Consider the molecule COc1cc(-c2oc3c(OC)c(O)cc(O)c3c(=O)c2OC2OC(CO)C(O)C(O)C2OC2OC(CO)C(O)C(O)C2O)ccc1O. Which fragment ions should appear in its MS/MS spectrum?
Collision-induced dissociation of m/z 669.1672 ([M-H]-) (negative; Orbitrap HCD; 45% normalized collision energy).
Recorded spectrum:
strong (>30%): 329.0301 344.0534
medium (5-30%): 330.0379 301.0353 345.0611
weak (<5%): 302.0431
